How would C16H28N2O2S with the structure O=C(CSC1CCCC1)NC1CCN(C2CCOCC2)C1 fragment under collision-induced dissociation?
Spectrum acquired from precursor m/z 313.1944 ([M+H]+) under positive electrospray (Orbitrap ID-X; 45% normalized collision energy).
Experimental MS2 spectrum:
big peaks, above 30% of base peak | 70.0650 [C4H8N+] / 82.0649 [C5H8N+] / 161.0741 [C6H13N2OS+] / 313.1941 [C16H29N2O2S+]
mid-size peaks, 5-30% | 43.0178 [C2H3O+] / 55.0541 [C4H7+] / 57.0698 [C4H9+] / 67.0541 [C5H7+] / 84.0806 [C5H10N+] / 85.0646 [C5H9O+] / 87.0915 [C4H11N2+] / 110.0963 [C7H12N+] / 144.0477 [C6H10NOS+] / 154.1224 [C9H16NO+] / 171.1491 [C9H19N2O+] / 173.0742 [C7H13N2OS+] / 229.1369 [C11H21N2OS+] / 241.1368 [C12H21N2OS+] / 245.1317 [C11H21N2O2S+]
small peaks, below 5% | 68.0493 [C4H6N+]
